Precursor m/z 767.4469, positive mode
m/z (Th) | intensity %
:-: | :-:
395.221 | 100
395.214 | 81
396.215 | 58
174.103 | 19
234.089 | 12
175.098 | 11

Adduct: [2M+Na]+
Elemental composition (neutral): C19H28N6O2
Any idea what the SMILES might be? CC(NC(=O)N1CCCC(c2ncc[nH]2)C1)c1nc(C2CCCCC2)no1
Instrument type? Bruker timsTOF Pro 2
Which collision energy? 40 eV
CCS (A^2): 274.8
